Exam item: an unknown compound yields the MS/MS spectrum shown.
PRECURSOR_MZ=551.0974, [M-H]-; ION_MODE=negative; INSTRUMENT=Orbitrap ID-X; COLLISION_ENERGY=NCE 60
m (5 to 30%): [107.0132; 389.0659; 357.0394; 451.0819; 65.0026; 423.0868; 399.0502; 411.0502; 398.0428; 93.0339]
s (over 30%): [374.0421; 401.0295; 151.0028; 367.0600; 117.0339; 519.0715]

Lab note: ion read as [M-H]-, so M = 551.0974 + 1.0073 = 552.1047 Da.
Even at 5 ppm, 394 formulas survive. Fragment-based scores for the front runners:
C25H21N4O9P +0.1 ppm, 100%
C26H21ClN4O8 -0.2 ppm, 100%
C30H15F3N4O4 +0.2 ppm, 100%
C16H25Cl2F3N8O4S -0.3 ppm, 100%
C31H20O10 -1.8 ppm, 100%
Candidate C31H20O10 preferred (-1.8 ppm, RDBE 22); candidates such as C25H21N4O9P achieve the same coverage only with more heteroatom kinds.
Given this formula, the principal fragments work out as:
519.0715 C30H15O9-, loss of methanol (CH4O)
411.0502 C24H11O7-, loss of C7H8O3
399.0502 C23H11O7-, loss of C8H8O3
398.0428 C23H10O7-, loss of C8H9O3
357.0394 C21H9O6-, loss of C10H10O4
151.0028 C7H3O4-, loss of C24H16O6; flavonoid A-ring RDA ion (1,3A-)
117.0339 C8H5O-, loss of C23H14O9
For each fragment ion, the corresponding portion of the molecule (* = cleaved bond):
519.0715 *c1ccc(-c2cc(=O)c3c(O)cc(O)cc3o2)cc1-c1c(O)cc(O)c2c(=O)cc(-c3ccc(O)cc3)oc12
357.0394 *Oc1ccc(*)cc1-c1c(O)cc(O)c2c(=O)cc(-c3ccc(O)cc3)oc12
Top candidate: Bilobetin, C31H20O10, SMILES c1cc(OC)c(-c2c(O)cc(O)c3c(=O)cc(-c4ccc(O)cc4)oc23)cc1-c1cc(=O)c2c(O)cc(O)cc2o1
To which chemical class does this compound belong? Flavonoids
